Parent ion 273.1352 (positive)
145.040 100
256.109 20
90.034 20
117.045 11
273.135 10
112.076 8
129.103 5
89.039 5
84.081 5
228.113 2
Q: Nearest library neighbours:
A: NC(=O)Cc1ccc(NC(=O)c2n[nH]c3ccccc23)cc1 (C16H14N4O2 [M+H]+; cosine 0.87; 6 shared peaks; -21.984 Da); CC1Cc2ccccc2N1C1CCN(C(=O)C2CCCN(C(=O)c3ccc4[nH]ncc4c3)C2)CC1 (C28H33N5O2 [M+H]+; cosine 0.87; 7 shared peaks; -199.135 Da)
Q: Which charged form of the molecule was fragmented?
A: [M+H]+
Q: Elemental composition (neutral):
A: C14H16N4O2
Q: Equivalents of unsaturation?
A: 9
Q: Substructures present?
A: amide; benzene ring; piperidine; pyrazole
Q: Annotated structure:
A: n1[nH]c2ccccc2c1C(=O)N1CCCC(C(N)=O)C1
Q: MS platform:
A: Bruker timsTOF Pro 2
Q: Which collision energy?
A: 20/40/60 eV combined
Q: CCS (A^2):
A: 159.5
